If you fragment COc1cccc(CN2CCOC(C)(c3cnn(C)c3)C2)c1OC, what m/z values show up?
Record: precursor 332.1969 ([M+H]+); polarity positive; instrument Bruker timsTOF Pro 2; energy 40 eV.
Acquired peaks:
abundant [30-100%]: 136.053
less abundant [5-30%]: 91.055 135.045 151.076
low abundance [0-5%]: 121.066 123.081
CCS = 174.2
